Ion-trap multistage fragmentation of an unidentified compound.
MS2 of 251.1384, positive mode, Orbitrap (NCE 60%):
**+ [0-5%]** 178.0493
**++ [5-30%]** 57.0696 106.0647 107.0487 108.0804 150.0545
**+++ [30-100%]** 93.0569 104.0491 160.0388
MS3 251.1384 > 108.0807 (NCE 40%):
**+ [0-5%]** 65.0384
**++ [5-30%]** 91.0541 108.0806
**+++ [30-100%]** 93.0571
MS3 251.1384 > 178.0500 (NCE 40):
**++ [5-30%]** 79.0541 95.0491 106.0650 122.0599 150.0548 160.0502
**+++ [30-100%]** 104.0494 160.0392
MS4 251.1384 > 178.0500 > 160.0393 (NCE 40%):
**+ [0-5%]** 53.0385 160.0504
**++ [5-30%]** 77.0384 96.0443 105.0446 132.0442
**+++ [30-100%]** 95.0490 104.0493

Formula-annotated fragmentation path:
C13H19N2O3+ -(C6H9NO3)-> C7H10N+
C13H19N2O3+ -(C4H11N)-> C9H8NO3+ -(H2O)-> C9H6NO2+
Q: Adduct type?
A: [M+H]+
Q: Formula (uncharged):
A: C13H18N2O3
Q: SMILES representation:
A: Cc1ccc(C(=O)O)cc1NC(=O)NC(C)(C)C
